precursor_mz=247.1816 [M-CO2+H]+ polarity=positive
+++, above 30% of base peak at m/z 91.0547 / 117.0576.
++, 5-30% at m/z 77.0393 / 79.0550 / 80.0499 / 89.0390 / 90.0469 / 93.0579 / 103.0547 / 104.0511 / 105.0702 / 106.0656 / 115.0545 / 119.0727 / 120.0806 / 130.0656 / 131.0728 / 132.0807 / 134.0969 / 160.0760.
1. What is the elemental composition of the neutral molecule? C16H22N2O3
2. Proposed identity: 2-[2-(2,3-dihydro-1H-indol-3-yl)acetamido]-4-methylpentanoic acid
3. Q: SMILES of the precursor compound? CC(C)CC(NC(=O)CC1CNc2ccccc21)C(=O)O
4. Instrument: Bruker timsTOF Pro 2
5. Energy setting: 60 eV
